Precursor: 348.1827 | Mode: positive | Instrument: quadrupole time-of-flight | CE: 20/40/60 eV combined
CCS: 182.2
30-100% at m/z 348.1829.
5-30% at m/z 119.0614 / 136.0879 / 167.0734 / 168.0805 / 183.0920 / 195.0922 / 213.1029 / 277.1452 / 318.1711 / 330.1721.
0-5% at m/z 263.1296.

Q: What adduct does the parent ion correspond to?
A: [M+H]+
Q: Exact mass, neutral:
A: 347.1746
Q: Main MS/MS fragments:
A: 330.1721 C20H20N5+, 195.0922 C13H11N2+, 168.0805 C12H10N+, 167.0734 C12H9N+, 136.0879 C7H10N3+
Q: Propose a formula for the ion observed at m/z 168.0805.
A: C12H10N+
Q: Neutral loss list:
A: H2O (water) to 330.1721
Q: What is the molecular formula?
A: C20H21N5O
Q: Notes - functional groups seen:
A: benzene ring; pyrazole; pyrimidine
Q: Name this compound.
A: rac-2-cyclopropyl-N-[(2R,3R)-2-(1-phenyl-1H-pyrazol-5-yl)oxolan-3-yl]pyrimidin-4-amine
Q: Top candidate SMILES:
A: c1cccc(-n2nccc2C2OCCC2Nc2ccnc(C3CC3)n2)c1
